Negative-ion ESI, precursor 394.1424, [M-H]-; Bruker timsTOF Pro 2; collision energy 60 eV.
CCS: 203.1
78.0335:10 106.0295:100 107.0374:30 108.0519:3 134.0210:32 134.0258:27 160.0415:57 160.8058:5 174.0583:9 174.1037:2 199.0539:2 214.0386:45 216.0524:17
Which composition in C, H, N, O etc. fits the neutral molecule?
C21H21N3O5
Fragment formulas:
174.0583 C10H8NO2-; 160.0415 C9H6NO2-; 134.0258 C7H4NO2-; 107.0374 C6H5NO-; 106.0295 C6H4NO-
Inferred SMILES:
CCN(CC(=O)Nc1ccc(OC)cc1)C(=O)c1ccc2c(c1)C(=O)N(C)C2=O
